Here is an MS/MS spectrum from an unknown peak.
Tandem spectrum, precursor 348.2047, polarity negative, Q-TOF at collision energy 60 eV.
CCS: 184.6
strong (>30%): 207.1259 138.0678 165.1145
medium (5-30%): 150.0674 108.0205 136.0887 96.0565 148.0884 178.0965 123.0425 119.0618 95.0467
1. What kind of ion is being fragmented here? [M-H]-
2. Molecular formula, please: C17H27N5O3
3. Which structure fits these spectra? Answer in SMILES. CC(=O)Nc1c[nH]nc1C1CCCN(C(=O)CNC(=O)C(C)(C)C)C1
